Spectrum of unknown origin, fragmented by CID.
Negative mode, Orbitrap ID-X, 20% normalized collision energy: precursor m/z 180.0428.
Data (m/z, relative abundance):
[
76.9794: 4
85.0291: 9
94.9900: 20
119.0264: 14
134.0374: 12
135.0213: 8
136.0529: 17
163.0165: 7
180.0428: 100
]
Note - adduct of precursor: [M-H]-. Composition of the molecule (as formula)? C5H12NO4P. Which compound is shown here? Phosphinothricin. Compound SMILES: NC(CCP(C)(=O)O)C(=O)O.
